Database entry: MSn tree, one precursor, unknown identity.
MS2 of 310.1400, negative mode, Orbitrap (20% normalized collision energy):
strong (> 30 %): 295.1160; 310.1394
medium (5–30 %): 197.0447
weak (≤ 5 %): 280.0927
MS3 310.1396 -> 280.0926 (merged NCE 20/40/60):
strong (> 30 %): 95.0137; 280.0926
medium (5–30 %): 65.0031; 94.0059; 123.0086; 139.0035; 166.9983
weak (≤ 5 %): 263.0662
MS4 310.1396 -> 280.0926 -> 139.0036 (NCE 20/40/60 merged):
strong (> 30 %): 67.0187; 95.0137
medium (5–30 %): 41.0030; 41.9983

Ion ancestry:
C14H20N3O5- -(C2H6)-> C12H14N3O5-
Q: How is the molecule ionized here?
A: [M-H]-
Q: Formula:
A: C14H21N3O5
Q: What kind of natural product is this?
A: Shikimates and Phenylpropanoids / Phenolic acids (C6-C1)
Q: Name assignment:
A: Leonurine
Q: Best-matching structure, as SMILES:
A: COc1cc(C(=O)OCCCCN=C(N)N)cc(OC)c1O
Q: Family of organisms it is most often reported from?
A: Lamiaceae
